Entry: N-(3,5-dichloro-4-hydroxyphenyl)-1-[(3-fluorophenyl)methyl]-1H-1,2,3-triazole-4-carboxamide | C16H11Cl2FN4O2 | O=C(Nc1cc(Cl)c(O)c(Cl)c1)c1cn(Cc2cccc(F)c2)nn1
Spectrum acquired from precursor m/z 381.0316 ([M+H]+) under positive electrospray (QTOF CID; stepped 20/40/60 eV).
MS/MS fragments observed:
83.028[8.0]
109.045[100.0] <C7H6F+>
121.046[2.2]
136.057[2.2]
138.072[5.7]
148.052[2.8]
148.057[7.5]
187.965[2.2]
204.057[25.2]
318.058[2.5]
381.034[2.7] <C16H12Cl2FN4O2+>
CCS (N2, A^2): 185.5
